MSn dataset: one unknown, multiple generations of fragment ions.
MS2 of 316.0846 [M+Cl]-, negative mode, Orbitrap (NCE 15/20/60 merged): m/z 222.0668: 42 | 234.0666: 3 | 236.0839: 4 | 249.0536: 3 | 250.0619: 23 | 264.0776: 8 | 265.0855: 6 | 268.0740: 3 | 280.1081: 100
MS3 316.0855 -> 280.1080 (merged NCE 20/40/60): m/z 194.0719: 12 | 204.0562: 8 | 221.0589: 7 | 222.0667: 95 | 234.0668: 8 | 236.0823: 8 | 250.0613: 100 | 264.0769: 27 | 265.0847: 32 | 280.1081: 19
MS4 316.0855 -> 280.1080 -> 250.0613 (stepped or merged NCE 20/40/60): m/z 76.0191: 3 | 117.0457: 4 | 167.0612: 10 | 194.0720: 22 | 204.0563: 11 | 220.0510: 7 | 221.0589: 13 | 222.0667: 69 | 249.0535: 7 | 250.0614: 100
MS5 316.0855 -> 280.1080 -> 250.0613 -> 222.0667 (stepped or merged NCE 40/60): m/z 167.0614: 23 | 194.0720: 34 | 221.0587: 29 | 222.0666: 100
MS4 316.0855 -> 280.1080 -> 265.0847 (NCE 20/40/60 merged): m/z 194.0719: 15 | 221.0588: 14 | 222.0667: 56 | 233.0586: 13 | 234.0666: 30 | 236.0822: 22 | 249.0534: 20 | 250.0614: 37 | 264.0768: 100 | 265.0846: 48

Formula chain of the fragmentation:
C16H15ClN3O2- -(ClH)-> C16H14N3O2- -(C2H6)-> C14H8N3O2- -(CO)-> C13H8N3O-
C16H15ClN3O2- -(ClH)-> C16H14N3O2- -(CH3)-> C15H11N3O2-
Best-fit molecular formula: C16H15N3O2. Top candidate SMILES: COc1cc2ncnc(Nc3ccccc3)c2cc1OC.
